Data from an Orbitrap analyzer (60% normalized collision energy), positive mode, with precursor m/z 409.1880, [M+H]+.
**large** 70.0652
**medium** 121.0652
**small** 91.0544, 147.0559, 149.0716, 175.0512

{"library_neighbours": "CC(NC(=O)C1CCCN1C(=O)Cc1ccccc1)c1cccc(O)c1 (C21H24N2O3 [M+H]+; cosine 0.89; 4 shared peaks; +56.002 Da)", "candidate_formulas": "C18H33Cl2F3O2 (-0.6 ppm), C10H27F2N8O5P (-0.7 ppm), C22H24N4O4 (+2.4 ppm), C12H22F6N8O (-3.3 ppm), C18H30ClFN2O5 (-4.9 ppm); 62 CHNOPSFCl formulas within 5 ppm", "formula": "C22H24N4O4", "precursor_ion": "C22H25N4O4+", "groups": "methoxy; urea; benzene ring; pyrrolidine", "name": "2-[3-(4-METHOXYPHENYL)-1,2,4-OXADIAZOL-5-YL]-N-[(3-METHOXYPHENYL)METHYL]PYRROLIDINE-1-CARBOXAMIDE", "smiles": "c1ccc(CNC(=O)N2CCCC2c2nc(-c3ccc(OC)cc3)no2)cc1OC"}
